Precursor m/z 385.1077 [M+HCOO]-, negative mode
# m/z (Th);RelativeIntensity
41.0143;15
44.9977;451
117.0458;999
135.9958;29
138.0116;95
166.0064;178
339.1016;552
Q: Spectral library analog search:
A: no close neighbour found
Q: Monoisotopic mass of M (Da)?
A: 340.1091
Q: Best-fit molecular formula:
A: C18H17ClN4O
Q: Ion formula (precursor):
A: C19H18ClN4O3-
Q: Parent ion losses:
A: CH2O2 (formic acid from the adduct) to 339.1016
Q: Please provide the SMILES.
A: c1cc(CNC(=O)N2CC(n3cnc4ccccc43)C2)ccc1Cl
Q: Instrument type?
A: Orbitrap ID-X, MSn scans merged into one pseudo-MS2
Q: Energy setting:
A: stepped or merged NCE 15/20/40/60
